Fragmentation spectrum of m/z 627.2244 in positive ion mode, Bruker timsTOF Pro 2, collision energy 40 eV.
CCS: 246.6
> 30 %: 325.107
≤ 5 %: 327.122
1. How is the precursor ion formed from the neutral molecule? [2M+Na]+
2. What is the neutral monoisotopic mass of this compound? 302.1179
3. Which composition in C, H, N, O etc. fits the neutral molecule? C15H15FN4O2
4. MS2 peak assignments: 325.107 C15H15FN4NaO2+
